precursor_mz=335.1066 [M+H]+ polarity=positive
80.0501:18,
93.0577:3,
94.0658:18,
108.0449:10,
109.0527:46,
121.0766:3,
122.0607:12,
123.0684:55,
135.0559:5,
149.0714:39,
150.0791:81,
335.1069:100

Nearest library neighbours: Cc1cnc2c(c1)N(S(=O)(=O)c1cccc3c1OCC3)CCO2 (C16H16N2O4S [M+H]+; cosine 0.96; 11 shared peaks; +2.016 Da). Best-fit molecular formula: C16H18N2O4S. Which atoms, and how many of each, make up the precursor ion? C16H19N2O4S+. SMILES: COc1ccc(C)cc1S(=O)(=O)N1CCOc2ncc(C)cc21. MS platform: Bruker timsTOF Pro 2. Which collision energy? 20/40/60 eV combined. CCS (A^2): 172.9.
